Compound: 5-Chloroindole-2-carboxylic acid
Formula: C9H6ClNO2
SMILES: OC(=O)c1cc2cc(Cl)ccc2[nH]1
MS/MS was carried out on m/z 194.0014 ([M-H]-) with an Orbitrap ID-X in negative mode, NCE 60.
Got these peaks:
114.0347 : 100 (C8H4N-)
150.0115 : 24 (C8H5ClN-)
